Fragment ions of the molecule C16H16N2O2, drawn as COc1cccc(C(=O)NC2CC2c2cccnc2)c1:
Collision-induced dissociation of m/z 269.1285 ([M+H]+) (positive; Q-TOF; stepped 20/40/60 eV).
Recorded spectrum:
77.0393/32 = C6H5+|91.0548/19 = C7H7+|92.0264/20 = C6H4O+|106.0657/10 = C7H8N+|107.0497/33 = C7H7O+|116.0500/3 = C8H6N+|117.0578/24 = C8H7N+|118.0655/42 = C8H8N+|121.0290/3 = C7H5O2+|133.0765/3 = C8H9N2+|135.0448/100 = C8H7O2+|269.1292/68 = C16H17N2O2+
Collision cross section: 171.1
